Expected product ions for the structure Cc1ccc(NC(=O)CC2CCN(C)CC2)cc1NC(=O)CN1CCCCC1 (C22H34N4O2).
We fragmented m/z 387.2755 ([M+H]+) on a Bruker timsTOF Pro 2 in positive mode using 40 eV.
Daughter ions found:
{{70.0648, 2} C4H8N+, {83.0489, 3} C5H7O+, {96.0809, 26} C6H10N+, {98.0965, 100} C6H12N+, {140.1075, 65} C8H14NO+, {248.1749, 3} C14H22N3O+, {387.2738, 7} C22H35N4O2+}
Ion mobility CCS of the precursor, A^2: 198.5
